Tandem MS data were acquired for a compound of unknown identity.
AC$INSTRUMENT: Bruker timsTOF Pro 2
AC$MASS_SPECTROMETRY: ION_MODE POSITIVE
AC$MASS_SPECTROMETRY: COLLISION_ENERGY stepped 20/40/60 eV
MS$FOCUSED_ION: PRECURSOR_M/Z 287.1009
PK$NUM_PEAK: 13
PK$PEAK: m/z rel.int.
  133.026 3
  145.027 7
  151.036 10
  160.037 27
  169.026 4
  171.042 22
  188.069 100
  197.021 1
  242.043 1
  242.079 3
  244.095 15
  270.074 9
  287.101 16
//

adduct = [M+H]+
formula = C13H13F3N2O2
smiles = CCN1C(=O)CC(C(N)=O)C1c1cc(F)c(F)c(F)c1
name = 1-ethyl-5-oxo-2-(3,4,5-trifluorophenyl)pyrrolidine-3-carboxamide
